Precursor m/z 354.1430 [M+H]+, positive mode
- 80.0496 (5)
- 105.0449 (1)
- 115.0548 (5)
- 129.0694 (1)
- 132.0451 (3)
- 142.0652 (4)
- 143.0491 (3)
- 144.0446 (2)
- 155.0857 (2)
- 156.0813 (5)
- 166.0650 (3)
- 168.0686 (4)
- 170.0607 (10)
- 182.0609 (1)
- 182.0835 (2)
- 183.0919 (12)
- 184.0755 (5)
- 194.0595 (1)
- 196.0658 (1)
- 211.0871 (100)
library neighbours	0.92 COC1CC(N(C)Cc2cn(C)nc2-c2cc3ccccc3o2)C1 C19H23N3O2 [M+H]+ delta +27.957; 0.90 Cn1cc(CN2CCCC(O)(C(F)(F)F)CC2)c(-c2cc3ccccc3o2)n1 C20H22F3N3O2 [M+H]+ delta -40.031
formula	C17H18F3N3O2
fragments	211.0871 C13H11N2O+; 183.0919 C12H11N2+; 168.0686 C11H8N2+; 80.0496 C5H6N+
smiles	CN(Cc1cn(C)nc1-c1cc2ccccc2o1)CC(O)C(F)(F)F
instrument	Bruker timsTOF Pro 2
collision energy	40 eV
ccs	174.8
